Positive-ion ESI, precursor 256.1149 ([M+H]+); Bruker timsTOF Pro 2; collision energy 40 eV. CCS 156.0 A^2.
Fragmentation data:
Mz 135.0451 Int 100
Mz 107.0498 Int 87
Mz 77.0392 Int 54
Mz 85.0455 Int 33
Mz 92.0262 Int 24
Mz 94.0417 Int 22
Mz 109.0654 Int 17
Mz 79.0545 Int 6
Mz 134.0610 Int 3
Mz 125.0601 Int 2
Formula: C13H15F2NO2
Precursor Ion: C13H16F2NO2+
Rdbe: 6
Groups: amide; methoxy; benzene ring
Name: N-[(3,3-difluorocyclobutyl)methyl]-3-methoxybenzamide
Smiles: COc1cccc(C(=O)NCC2CC(F)(F)C2)c1
